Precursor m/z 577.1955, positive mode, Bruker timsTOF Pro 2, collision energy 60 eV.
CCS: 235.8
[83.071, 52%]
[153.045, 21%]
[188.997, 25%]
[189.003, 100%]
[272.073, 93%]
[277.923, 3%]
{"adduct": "[2M+H]+", "formula": "C12H17FN2O3S", "smiles": "O=S(=O)(c1ccc(OC)c(F)c1)N1CCCC(N)C1"}
